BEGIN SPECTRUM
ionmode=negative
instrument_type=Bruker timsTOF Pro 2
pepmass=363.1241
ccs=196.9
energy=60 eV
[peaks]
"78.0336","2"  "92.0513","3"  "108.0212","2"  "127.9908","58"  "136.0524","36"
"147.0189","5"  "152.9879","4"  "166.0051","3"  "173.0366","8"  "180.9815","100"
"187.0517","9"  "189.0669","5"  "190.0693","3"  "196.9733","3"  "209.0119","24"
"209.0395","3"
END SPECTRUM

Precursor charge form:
[M-H]-
Give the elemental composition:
C17H21ClN4O3
Structure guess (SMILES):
CCOc1ncc(C(=O)NC(c2nc(C3CC3)no2)C(C)C)cc1Cl
Compound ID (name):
5-chloro-N-[1-(3-cyclopropyl-1,2,4-oxadiazol-5-yl)-2-methylpropyl]-6-ethoxypyridine-3-carboxamide
